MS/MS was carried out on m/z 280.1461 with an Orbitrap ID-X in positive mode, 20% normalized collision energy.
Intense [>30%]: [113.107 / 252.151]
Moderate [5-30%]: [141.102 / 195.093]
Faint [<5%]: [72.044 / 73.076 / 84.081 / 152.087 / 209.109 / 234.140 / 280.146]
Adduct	[M+H]+
Formula	C14H18FN3O2
Smiles	CCC1C(=O)NCCN1CC(=O)Nc1cccc(F)c1
Name	2-(2-ethyl-3-oxopiperazin-1-yl)-N-(3-fluorophenyl)acetamide
